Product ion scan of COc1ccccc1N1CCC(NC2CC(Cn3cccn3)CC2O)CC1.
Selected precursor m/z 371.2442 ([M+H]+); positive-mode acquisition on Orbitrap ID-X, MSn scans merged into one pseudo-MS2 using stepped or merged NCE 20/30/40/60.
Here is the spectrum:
Peak: 55.0541 / 0.15,
Peak: 120.0443 / 0.06,
Peak: 121.0520 / 0.08,
Peak: 130.0650 / 0.03,
Peak: 133.0520 / 0.03,
Peak: 134.0598 / 0.05,
Peak: 135.0677 / 0.03,
Peak: 136.0755 / 0.21,
Peak: 147.0677 / 0.02,
Peak: 148.0755 / 0.03,
Peak: 162.0912 / 0.14,
Peak: 174.0913 / 0.07,
Peak: 175.0991 / 0.03,
Peak: 190.1226 / 1.00,
Peak: 371.2437 / 0.23
